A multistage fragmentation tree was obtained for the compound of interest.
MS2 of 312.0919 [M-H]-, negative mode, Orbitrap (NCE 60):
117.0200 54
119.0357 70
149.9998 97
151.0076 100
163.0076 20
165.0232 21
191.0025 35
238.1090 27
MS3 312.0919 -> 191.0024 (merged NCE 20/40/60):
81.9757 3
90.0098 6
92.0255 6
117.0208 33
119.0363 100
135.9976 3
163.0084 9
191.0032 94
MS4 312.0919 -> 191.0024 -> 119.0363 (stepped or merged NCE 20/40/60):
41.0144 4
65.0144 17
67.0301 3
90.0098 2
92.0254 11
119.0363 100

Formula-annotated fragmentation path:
C15H14N5OS- -(C8H11N)-> C7H3N4OS- -(C2OS)-> C5H3N4-
FORMULA: C15H15N5OS
SMILES: Cc1cccc(C)c1NC(=O)CSc1ncnc2nc[nH]c12
